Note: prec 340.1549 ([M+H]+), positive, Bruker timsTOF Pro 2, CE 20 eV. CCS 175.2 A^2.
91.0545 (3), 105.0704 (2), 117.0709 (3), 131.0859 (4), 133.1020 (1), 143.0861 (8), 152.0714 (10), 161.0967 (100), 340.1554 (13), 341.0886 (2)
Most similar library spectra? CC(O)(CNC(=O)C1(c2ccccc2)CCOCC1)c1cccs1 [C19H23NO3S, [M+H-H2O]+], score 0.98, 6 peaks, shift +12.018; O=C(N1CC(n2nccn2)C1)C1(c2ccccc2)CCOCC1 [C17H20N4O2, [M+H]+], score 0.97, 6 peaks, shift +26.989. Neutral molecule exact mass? 339.1471. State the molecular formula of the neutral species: C20H21NO4. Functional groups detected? amide; benzene ring. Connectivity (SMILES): O=C(Nc1cccc2c1OCCO2)C1(c2ccccc2)CCOCC1.
